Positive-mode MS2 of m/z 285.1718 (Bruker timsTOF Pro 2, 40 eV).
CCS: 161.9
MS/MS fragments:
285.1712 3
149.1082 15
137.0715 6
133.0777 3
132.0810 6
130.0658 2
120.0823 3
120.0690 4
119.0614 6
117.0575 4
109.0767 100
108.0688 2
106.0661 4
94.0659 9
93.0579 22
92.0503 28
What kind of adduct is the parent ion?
[M+H]+
Which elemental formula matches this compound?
C16H20N4O
Canonical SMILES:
Cc1n[nH]c(C)c1CC(=O)N(Cc1cccnc1)C1CC1
